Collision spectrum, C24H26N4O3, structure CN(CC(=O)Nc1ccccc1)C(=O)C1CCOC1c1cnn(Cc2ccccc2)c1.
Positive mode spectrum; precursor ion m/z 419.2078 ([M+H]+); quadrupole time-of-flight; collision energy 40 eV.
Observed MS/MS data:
69.0336:19[C4H5O+] 91.0547:100[C7H7+] 97.0289:64[C5H5O2+] 112.0761:45[C6H10NO+] 140.0710:34[C7H10NO2+] 165.1032:6[C9H13N2O+] 168.0661:23[C8H10NO3+] 171.0926:8[C11H11N2+] 185.0713:17[C11H9N2O+] 191.0815:2[C10H11N2O2+] 209.1083:3[C14H13N2+] 255.1134:25[C15H15N2O2+] 333.1715:5[C20H21N4O+]
